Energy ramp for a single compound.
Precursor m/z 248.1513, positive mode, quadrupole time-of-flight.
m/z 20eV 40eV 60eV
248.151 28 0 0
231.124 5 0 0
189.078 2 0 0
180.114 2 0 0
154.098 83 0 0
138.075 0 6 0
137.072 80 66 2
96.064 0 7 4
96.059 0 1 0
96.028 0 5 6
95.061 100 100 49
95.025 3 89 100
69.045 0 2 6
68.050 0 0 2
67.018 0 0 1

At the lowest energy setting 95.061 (C5H7N2+) is the base peak; at the highest, 95.025 (C4H3N2O+) is.
Adduct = [M+H]+
Fragments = 154.098 C7H12N3O+, 137.072 C7H9N2O+, 95.061 C5H7N2+, 95.025 C4H3N2O+
Formula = C12H17N5O
Smiles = CC(NC(=O)c1ccn(C(C)C)n1)c1ncc[nH]1
Name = N-[(1R)-1-(1H-imidazol-2-yl)ethyl]-1-(propan-2-yl)-1H-pyrazole-3-carboxamide
